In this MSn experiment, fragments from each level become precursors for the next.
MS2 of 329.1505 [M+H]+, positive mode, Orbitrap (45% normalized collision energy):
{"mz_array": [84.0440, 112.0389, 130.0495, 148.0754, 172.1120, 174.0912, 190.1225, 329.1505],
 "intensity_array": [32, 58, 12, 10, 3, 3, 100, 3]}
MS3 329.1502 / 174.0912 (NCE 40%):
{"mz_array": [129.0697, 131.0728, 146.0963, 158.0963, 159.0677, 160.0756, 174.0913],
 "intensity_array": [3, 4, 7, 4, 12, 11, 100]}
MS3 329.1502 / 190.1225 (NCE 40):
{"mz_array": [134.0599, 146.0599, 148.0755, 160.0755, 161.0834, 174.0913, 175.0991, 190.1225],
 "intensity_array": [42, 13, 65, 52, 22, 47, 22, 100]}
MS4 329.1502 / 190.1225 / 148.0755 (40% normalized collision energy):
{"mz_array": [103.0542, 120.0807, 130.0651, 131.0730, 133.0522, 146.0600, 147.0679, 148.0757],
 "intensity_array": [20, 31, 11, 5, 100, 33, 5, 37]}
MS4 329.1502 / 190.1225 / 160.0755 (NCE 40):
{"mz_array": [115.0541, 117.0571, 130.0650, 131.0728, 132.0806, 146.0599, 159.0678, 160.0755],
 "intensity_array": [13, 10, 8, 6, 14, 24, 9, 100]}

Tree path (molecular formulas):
C18H21N2O4+, minus C7H9NO3 gives C11H12NO+
C18H21N2O4+, minus C6H5NO3 gives C12H16NO+, minus C3H6 gives C9H10NO+
C18H21N2O4+, minus C6H5NO3 gives C12H16NO+, minus C2H6 gives C10H10NO+
Write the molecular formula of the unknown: C18H20N2O4
Assigned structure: CC1=CC(C)(C)Nc2ccc(OC(=O)CN3C(=O)CCC3=O)cc21
